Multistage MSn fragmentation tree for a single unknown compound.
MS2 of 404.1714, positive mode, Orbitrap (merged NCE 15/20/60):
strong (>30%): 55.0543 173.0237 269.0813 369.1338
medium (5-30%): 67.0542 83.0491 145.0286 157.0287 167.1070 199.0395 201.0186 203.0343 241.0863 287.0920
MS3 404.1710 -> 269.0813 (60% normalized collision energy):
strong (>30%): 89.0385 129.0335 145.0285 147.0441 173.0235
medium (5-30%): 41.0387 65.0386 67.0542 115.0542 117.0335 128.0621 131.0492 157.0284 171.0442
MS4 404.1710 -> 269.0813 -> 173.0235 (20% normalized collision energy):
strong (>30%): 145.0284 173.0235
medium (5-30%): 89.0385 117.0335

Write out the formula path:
C21H26NO7+ -(C5H13NO3)-> C16H13O4+ -(C6H8O)-> C10H5O3+
Adduct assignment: [M+NH4]+
Which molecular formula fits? C21H22O7
SMILES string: CC=C(C)C(=O)OC(C)(C)C(O)COc1c2occc2cc2ccc(=O)oc12
Name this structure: [3-hydroxy-2-methyl-4-(7-oxofuro[3,2-g]chromen-9-yl)oxybutan-2-yl] (Z)-2-methylbut-2-enoate
